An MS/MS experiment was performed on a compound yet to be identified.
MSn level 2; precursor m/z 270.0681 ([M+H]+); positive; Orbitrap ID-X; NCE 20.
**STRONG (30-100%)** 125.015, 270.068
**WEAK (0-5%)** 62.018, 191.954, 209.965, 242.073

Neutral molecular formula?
C16H12ClNO
Does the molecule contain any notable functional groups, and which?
aldehyde; benzene ring; indole; aryl chloride
Identified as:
Oncrasin-1
Connectivity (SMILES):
O=Cc1cn(Cc2ccc(Cl)cc2)c2ccccc12
